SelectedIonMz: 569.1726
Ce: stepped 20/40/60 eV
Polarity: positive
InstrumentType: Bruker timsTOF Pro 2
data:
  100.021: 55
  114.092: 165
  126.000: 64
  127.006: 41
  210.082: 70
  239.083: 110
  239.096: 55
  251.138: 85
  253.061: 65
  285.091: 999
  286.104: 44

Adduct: [2M+H]+
Neutral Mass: 284.0831
Formula: C12H16N2O4S
Fragments: 285.091 C12H17N2O4S+, 126.000 C5H4NOS+, 114.092 C6H12NO+, 100.021 C4H6NS+
Groups: carboxylic acid; amide; methoxy; pyrrolidine; thiazole
Name: 2-(methoxymethyl)-1-(4-methyl-1,3-thiazole-5-carbonyl)pyrrolidine-2-carboxylic acid
Smiles: COCC1(C(=O)O)CCCN1C(=O)c1scnc1C
